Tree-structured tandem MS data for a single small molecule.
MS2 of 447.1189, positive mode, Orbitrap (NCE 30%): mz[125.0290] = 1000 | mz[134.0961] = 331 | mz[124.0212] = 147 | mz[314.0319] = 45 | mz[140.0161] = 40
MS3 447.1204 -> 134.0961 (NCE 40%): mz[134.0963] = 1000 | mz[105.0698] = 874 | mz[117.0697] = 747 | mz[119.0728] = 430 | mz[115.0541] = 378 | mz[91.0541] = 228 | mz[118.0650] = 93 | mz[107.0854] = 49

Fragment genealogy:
C22H24FN2O3S2+ -(C13H12FNO3S2)-> C9H12N+
Adduct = [M+H]+
Formula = C22H23FN2O3S2
Smiles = COc1ccc(F)cc1S(=O)(=O)NCC(c1cccs1)N1CCc2ccccc2C1
